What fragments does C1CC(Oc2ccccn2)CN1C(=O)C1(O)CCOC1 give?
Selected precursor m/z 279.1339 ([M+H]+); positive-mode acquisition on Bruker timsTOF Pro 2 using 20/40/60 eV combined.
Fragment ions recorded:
[68.0505 -> 4 | 70.0660 -> 100 | 78.0346 -> 27 | 96.0451 -> 67 | 97.0288 -> 5 | 148.0760 -> 10 | 165.1027 -> 3 | 166.0869 -> 5 | 184.0973 -> 70 | 191.0821 -> 5 | 279.1345 -> 73]
CCS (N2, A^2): 159.1
